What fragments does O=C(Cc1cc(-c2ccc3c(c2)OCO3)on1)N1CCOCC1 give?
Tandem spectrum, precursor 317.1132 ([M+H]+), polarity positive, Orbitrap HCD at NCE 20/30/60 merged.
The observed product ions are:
mass:
70.028; 70.065; 88.075; 114.055; 116.049; 134.060; 144.044; 147.044; 149.023; 202.050; 230.045; 317.113
INTENSITY:
13; 14; 64; 17; 14; 15; 25; 32; 21; 33; 29; 100
